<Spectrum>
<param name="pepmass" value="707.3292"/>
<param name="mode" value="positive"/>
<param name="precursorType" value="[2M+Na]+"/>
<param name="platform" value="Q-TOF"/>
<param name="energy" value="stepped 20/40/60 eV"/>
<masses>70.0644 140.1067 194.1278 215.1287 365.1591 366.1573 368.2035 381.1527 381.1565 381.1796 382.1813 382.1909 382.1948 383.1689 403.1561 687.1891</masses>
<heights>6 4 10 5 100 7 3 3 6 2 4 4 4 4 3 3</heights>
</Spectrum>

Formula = C18H22N4O3
Fragments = 365.1591 C18H22N4NaO3+; 215.1287 C12H15N4+; 140.1067 C8H14NO+; 70.0644 C4H8N+
Rdbe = 10
Smiles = N1(C(C)C)CC(C(=O)N(C)Cc2nc3ccccc3c(=O)[nH]2)CC1=O
